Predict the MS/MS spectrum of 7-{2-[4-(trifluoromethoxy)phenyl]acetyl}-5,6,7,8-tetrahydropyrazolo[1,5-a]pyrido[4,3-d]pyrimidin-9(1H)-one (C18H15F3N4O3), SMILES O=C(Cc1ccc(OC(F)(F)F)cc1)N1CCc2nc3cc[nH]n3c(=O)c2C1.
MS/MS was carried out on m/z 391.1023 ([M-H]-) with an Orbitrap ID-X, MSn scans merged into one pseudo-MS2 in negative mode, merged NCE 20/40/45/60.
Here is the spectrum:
> 30 %: [160.052]
5–30 %: [65.014; 106.041; 132.046; 147.044; 162.067; 189.078]
≤ 5 %: [65.998; 92.025; 106.066; 131.038; 391.102]
